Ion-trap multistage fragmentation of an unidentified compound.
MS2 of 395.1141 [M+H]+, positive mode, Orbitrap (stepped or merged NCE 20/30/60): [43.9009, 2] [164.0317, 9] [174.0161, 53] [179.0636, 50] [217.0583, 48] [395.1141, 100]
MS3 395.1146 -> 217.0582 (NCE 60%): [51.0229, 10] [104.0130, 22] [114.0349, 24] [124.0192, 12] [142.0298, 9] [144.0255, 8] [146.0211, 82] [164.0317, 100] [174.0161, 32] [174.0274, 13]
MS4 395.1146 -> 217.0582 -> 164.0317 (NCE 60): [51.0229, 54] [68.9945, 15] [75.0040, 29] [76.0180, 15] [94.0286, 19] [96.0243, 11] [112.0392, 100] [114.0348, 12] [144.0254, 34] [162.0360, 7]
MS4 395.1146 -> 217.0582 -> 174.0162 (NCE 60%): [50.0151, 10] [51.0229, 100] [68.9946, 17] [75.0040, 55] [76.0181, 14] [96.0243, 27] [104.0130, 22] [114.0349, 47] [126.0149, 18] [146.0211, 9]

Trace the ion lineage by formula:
C18H18F3N4OS+ -(C9H10N2S)-> C9H8F3N2O+ -(C2H5N)-> C7H3F3NO+
- Elemental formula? C18H17F3N4OS
- Annotation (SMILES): Cc1nn(CCNC(=O)c2ccc(C(F)(F)F)nc2)c(C)c1-c1ccsc1
